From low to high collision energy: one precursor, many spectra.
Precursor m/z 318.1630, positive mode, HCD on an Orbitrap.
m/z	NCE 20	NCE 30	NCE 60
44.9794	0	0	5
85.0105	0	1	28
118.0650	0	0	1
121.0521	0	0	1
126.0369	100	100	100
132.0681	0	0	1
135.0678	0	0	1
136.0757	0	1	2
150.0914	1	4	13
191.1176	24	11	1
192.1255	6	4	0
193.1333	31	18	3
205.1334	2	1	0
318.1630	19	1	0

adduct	[M+H]+
fragments	193.1333 C11H17N2O+, 191.1176 C11H15N2O+, 150.0914 C9H12NO+, 126.0369 C6H8NS+
formula	C17H23N3OS
smiles	COc1ccccc1N1CCN(Cc2sc(C)nc2C)CC1
